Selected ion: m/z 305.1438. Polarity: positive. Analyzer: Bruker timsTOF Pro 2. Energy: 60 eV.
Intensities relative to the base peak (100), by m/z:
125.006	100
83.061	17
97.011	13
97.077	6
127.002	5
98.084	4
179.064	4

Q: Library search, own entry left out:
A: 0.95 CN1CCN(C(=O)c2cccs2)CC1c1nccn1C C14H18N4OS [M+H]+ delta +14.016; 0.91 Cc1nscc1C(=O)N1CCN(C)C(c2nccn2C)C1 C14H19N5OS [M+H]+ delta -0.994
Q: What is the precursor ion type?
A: [M+H]+
Q: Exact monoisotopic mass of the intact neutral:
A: 304.1358
Q: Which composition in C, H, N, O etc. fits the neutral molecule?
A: C15H20N4OS
Q: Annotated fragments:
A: 179.064 C9H11N2S+; 125.006 C6H5OS+; 98.084 C5H10N2+; 97.077 C5H9N2+; 97.011 C5H5S+; 83.061 C4H7N2+
Q: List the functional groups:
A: amide; tertiary amine; piperazine; thiophene; imidazole
Q: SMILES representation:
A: Cc1ccsc1C(=O)N1CCN(C)C(c2nccn2C)C1
